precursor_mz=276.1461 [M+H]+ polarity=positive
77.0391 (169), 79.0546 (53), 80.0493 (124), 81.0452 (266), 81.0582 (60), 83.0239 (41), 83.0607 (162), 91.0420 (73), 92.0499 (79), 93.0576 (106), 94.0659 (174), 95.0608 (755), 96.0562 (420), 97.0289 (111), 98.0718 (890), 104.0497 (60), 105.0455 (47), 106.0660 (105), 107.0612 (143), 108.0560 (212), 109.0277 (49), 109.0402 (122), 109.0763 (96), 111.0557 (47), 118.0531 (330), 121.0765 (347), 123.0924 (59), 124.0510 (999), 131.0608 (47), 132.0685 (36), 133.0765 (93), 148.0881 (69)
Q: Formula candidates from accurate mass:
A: C13H17N5O2 (+2.2 ppm), C10H21ClF3N3 (+4.4 ppm), C8H18ClN9 (+5.3 ppm), C7H19F2N5O4 (-6.1 ppm), C8H17F4N5O (+6.9 ppm); 11 CHNOPSFCl formulas within 10 ppm
Q: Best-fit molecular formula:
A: C13H17N5O2
Q: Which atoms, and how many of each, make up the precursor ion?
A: C13H18N5O2+
Q: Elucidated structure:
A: O=C(Nc1cc(C)n[nH]1)C1CCOC1c1cnn(C)c1
Q: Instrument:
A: Bruker timsTOF Pro 2
Q: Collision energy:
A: 60 eV
Q: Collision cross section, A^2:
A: 162.8
